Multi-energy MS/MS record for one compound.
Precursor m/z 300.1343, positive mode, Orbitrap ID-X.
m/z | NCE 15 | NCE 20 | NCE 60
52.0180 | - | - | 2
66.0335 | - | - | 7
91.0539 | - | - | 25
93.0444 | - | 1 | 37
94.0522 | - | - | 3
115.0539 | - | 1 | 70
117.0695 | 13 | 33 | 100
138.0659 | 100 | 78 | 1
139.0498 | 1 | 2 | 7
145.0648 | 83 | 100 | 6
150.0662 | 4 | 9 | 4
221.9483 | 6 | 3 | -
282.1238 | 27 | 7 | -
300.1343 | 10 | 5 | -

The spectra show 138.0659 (C6H8N3O+) as the strongest signal at low energy, with 117.0695 (C9H9+) taking its place at high energy.
{"adduct": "[M+H]+", "fragments": "282.1238 C16H16N3O2+, 145.0648 C10H9O+, 138.0659 C6H8N3O+, 117.0695 C9H9+, 115.0539 C9H7+, 93.0444 C5H5N2+, 91.0539 C7H7+", "formula": "C16H17N3O3", "smiles": "O=C(NCC(Cc1ccccc1)C(=O)O)c1cc(C)ncn1", "name": "2-benzyl-3-[(6-methylpyrimidin-4-yl)formamido]propanoic acid"}
